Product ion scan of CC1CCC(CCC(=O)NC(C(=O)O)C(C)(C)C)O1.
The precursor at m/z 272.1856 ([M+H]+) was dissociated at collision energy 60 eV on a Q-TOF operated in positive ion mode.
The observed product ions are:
+++ [above 30% of base peak]: 67.0544 [C5H7+] / 77.0388 [C6H5+] / 79.0546 [C6H7+] / 81.0698 [C6H9+] / 86.0965 [C5H12N+] / 95.0857 [C7H11+]. ++ [5-30%]: 69.0701 [C5H9+] / 93.0699 [C7H9+].
Collision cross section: 166.2
